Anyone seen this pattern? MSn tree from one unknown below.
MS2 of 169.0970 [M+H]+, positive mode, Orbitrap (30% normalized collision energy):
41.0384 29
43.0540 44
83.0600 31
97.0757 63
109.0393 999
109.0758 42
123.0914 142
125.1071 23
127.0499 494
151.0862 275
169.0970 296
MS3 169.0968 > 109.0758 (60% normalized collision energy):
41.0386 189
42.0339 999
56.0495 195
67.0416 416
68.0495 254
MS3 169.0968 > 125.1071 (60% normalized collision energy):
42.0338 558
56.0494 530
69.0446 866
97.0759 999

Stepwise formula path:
C8H13N2O2+ -(C2H4O2)-> C6H9N2+
C8H13N2O2+ -(CO2)-> C7H13N2+
{"formula": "C8H12N2O2", "smiles": "Cc1cc(C(=O)O)nn1C(C)C"}
